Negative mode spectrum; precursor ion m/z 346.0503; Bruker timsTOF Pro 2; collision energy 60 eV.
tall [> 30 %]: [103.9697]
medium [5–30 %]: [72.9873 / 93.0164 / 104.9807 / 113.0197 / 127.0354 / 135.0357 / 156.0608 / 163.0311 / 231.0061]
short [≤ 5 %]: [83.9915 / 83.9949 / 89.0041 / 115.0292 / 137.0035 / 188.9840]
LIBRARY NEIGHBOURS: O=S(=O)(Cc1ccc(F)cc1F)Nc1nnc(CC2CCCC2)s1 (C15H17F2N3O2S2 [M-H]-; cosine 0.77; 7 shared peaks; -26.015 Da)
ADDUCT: [M-H]-
CANDIDATE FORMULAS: C11H9F4N7S (-0.1 ppm), C10H12Cl2FN9 (-0.3 ppm), C13H15F2N3O2S2 (+0.6 ppm), C8H19ClN5O4PS (-2.3 ppm), C16H9N7OS (-3.9 ppm); 107 CHNOPSFCl formulas within 10 ppm
FORMULA: C13H15F2N3O2S2
SMILES: CC(C)Cc1nnc(NS(=O)(=O)Cc2ccc(F)cc2F)s1
